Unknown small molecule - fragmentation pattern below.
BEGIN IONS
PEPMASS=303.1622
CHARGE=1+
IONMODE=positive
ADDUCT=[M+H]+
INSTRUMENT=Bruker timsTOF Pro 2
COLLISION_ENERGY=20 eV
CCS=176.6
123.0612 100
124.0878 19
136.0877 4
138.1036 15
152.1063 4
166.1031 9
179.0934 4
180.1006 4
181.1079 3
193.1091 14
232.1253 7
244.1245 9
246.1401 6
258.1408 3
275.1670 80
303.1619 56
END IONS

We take [M+H]+, so the intact neutral weighs 303.1622 - 1.0073 = 302.1549 Da.
10 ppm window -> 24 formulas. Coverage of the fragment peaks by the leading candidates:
C13H20F2N4O2 -1.7 ppm, 92%
C16H19FN4O +2.1 ppm, 100%
C15H23FO5 +6.5 ppm, 72%
C9H16F2N10 +7.2 ppm, 64%
C16H19FN4O was retained as the molecular formula: +2.1 ppm, RDBE 9, best fragment agreement.
Sub-formulas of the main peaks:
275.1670 C15H20FN4+, loss of carbon monoxide (CO)
246.1401 C14H17FN3+, loss of C2H3NO
244.1245 C14H15FN3+, loss of C2H5NO
193.1091 C9H13N4O+, loss of C7H7F
180.1006 C8H12N4O+, loss of C8H8F
179.0934 C8H11N4O+, loss of C8H9F
166.1031 C10H13FN+, loss of C6H7N3O
123.0612 C8H8F+, loss of C8H12N4O
Cleavage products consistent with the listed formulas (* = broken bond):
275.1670 *CN(CCN(*)c1cnn(C)c1)Cc1cc(F)ccc1C
193.1091 *CN1CCN(c2cnn(C)c2)C(=O)C1
180.1006 *N1CCN(c2cnn(C)c2)C(=O)C1
179.0934 *N1CCN(c2cnn(C)c2)C(=O)C1
These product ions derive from Cc1ccc(F)cc1CN1CCN(c2cnn(C)c2)C(=O)C1, molecular formula C16H19FN4O.
